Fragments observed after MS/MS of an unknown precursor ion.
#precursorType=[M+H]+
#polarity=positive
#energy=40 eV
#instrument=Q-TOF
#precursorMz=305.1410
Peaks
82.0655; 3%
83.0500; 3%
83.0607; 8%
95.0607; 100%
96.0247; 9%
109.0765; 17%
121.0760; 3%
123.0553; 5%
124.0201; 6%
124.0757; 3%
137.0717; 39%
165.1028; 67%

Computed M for [M+H]+: 305.1410 - 1.0073 = 304.1337
Taking C15H17FN4O2 from the 36 candidates at 10 ppm (+0.6 ppm error, RDBE 9).
Interpreting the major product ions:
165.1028 C9H13N2O+, loss of C6H5FN2O
124.0201 C6H3FNO+, loss of C9H15N3O
123.0553 C6H7N2O+, loss of C9H11FN2O
121.0760 C7H9N2+, loss of C8H9FN2O2
109.0765 C6H9N2+, loss of C9H9FN2O2
96.0247 C5H3FN+, loss of C10H15N3O2
95.0607 C5H7N2+, loss of C10H11FN2O2
83.0607 C4H7N2+, loss of C11H11FN2O2
82.0655 C5H8N+, loss of C10H10FN3O2
Suggested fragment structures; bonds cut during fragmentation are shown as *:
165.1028 *C1CCCOC1c1cnn(C)c1
124.0201 *C(=O)c1ccc(F)cn1
123.0553 *COC(*)c1cnn(C)c1
96.0247 *c1ccc(F)cn1
So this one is 5-fluoro-N-[(2R,3S)-2-(1-methyl-1H-pyrazol-4-yl)oxan-3-yl]pyridine-2-carboxamide, C15H17FN4O2, with SMILES Cn1cc(C2OCCCC2NC(=O)c2ccc(F)cn2)cn1.
Similar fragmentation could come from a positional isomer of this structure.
